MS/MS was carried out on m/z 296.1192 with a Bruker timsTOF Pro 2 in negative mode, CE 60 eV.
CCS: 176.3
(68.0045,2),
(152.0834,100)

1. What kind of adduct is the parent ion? [M-H]-
2. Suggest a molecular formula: C12H19N5O2S
3. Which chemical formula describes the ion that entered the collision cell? C12H18N5O2S-
4. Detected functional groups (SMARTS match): amide, urea, piperidine
5. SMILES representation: CC(C)NC(=O)N1CCC(C(=O)Nc2nncs2)CC1
